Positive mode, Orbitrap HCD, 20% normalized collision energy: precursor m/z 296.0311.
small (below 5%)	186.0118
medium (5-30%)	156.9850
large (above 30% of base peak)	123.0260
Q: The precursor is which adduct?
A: [M+H-H2O]+
Q: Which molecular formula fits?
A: C14H13ClFNO2S
Q: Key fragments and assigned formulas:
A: 156.9850 C7H3ClFO+, 123.0260 C7H7S+
Q: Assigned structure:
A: O=C(NCCC(O)c1cccs1)c1c(F)cccc1Cl
